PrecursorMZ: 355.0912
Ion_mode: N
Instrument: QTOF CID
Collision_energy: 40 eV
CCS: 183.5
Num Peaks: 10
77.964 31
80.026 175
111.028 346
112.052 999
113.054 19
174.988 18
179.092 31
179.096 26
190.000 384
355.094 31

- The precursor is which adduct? [M-H]-
- Elemental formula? C14H20N4O3S2
- PRECURSOR_FORMULA: C14H19N4O3S2-
- What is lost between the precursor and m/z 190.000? C8H11N3O
- Which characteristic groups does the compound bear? methoxy, sulfonamide, thiophene
- Report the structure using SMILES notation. c12nc(COC)nn1CCCC2NS(=O)(=O)c1cc(C)c(C)s1
